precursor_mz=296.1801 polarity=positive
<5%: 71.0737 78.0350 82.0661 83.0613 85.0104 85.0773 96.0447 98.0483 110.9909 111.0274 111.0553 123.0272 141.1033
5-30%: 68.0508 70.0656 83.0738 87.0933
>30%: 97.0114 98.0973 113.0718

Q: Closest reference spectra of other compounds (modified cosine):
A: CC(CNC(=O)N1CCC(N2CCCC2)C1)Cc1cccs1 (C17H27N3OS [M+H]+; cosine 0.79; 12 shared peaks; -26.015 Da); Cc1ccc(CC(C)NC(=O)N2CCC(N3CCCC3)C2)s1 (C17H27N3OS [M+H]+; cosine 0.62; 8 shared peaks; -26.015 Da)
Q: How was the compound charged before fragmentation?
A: [M+H]+
Q: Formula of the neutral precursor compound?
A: C15H25N3OS
Q: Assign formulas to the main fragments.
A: 113.0718 C5H9N2O+, 98.0973 C6H12N+, 87.0933 C4H11N2+
Q: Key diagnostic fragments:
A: 70.0656 = pyrrolinium (proline/pyrrolidine immonium)
Q: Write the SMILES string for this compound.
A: CN(C)C1CCN(C(=O)NCC(C)(C)c2cccs2)C1
Q: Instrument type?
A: Bruker timsTOF Pro 2
Q: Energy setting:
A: 60 eV
Q: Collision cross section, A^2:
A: 165.9
